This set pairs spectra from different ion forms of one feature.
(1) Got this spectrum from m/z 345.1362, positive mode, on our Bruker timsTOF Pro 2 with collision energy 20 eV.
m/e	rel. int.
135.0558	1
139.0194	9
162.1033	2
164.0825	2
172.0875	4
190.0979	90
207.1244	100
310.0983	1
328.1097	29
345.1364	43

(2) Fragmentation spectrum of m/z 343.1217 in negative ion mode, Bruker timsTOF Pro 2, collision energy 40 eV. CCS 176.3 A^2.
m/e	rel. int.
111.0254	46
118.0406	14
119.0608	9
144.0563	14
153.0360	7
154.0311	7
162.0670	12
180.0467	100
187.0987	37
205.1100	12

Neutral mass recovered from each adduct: 344.1289 from 345.1362 as [M+H]+; 344.1290 from 343.1217 as [M-H]-.
Q: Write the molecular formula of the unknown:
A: C17H17FN4O3
Q: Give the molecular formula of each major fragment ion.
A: from the [M+H]+ precursor, 328.1097 C17H15FN3O3+; 207.1244 C10H15N4O+; 190.0979 C10H12N3O+; 172.0875 C10H10N3+; 139.0194 C7H4FO2+
Q: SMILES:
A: NC(=O)c1cccnc1N1CCN(C(=O)c2ccc(F)cc2O)CC1
